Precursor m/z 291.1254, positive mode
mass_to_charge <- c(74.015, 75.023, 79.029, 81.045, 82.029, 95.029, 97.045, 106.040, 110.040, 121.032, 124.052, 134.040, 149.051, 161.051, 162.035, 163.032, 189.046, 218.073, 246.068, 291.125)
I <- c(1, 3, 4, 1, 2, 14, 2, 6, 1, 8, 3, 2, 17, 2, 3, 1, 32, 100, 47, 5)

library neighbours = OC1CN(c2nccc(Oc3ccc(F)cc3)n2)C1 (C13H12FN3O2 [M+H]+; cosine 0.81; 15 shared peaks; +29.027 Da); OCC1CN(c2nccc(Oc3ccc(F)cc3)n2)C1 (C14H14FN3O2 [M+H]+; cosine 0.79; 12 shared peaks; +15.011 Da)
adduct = [M+H]+
formula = C14H15FN4O2
fragments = 246.068 C12H9FN3O2+, 218.073 C11H9FN3O+, 189.046 C10H6FN2O+, 106.040 C5H4N3+, 95.029 C6H4F+, 79.029 C4H3N2+, 75.023 C6H3+
smiles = C(=O)(CNc1nccc(Oc2ccc(F)cc2)n1)NCC
instrument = Bruker timsTOF Pro 2
collision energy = 20/40/60 eV combined
ccs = 170.5
